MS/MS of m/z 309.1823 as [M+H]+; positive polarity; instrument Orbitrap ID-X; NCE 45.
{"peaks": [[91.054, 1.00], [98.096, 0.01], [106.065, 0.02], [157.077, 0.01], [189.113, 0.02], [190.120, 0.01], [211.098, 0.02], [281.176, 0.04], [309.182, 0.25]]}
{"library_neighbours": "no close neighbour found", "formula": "C17H20N6", "rdbe": "11", "smiles": "CC1CCN(c2ncnc3c2nnn3Cc2ccccc2)CC1"}
